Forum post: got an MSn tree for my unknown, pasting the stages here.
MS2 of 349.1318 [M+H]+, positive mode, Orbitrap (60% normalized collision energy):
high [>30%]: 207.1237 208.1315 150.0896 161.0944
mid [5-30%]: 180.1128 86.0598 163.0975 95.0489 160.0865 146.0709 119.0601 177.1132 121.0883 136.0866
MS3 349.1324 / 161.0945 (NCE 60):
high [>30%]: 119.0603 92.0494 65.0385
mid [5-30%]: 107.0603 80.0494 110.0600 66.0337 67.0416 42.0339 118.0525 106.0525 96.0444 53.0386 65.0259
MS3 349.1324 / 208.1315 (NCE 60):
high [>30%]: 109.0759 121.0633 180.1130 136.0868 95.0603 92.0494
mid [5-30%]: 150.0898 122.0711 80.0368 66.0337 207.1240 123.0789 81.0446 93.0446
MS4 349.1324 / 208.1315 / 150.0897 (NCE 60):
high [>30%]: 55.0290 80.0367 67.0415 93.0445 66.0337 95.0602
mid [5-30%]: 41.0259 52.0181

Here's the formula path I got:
C16H21N4O3S+, minus C7H10NO3S gives C9H11N3+
C16H21N4O3S+, minus C6H5O2S gives C10H16N4O+, minus C3H6O gives C7H10N4+
1. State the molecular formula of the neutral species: C16H20N4O3S
2. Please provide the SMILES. Cc1cc(N2CCOCC2)nc(CNS(=O)(=O)c2ccccc2)n1
